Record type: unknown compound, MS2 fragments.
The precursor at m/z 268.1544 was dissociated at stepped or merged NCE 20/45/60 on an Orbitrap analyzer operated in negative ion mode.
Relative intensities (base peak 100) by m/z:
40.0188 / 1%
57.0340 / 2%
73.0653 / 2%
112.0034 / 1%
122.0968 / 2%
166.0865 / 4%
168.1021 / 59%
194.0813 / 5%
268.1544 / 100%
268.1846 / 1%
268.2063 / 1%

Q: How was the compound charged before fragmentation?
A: [M-H]-
Q: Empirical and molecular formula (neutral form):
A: C14H23NO4
Q: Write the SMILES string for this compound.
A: C12CCCCC1CC(C(=O)O)N2C(=O)OC(C)(C)C
